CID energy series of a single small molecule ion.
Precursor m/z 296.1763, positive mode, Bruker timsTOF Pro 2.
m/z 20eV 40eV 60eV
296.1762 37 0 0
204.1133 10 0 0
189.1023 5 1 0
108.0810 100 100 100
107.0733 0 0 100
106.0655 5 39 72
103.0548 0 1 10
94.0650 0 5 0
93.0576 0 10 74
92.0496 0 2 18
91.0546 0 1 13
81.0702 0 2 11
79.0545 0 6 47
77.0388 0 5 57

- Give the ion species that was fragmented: [M+H]+
- Assign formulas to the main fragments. 108.0810 C7H10N+, 107.0733 C7H9N+, 106.0655 C7H8N+, 103.0548 C8H7+, 93.0576 C6H7N+, 92.0496 C6H6N+, 91.0546 C7H7+, 79.0545 C6H7+
- Elemental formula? C18H21N3O
- Structure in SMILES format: Cc1cncc(CN2CCNC(=O)C2c2ccccc2C)c1
- Name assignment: 3-(2-methylphenyl)-4-[(5-methylpyridin-3-yl)methyl]piperazin-2-one
